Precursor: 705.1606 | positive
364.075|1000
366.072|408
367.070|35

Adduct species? [2M+Na]+. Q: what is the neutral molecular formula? C16H20ClNO3S. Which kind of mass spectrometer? Bruker timsTOF Pro 2. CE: 20 eV. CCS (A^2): 255.2.
